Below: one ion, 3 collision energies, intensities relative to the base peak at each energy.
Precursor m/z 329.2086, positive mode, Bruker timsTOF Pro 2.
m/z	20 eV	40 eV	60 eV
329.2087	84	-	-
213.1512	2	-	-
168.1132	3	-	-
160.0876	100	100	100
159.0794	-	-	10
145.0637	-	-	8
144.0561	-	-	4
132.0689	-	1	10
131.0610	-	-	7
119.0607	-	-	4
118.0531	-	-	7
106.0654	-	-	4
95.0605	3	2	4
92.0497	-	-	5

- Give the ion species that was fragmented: [M+H]+
- Chemical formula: C17H24N6O
- Any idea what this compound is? 1-[1-({1,3-dimethyl-1H-pyrazolo[3,4-b]pyridin-5-yl}methyl)piperidin-3-yl]imidazolidin-2-one
- Structure, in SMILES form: Cc1nn(C)c2ncc(CN3CCCC(N4CCNC4=O)C3)cc12
